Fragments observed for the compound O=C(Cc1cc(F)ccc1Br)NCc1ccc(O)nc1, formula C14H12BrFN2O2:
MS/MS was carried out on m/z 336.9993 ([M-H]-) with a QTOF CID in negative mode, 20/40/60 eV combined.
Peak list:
dominant	78.9195 [Br-],186.9560 [C7H5BrF-]
intermediate	229.9627 [C8H6BrFNO-]
minor	149.0351 [C7H5N2O2-]
Ion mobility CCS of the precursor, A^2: 178.1
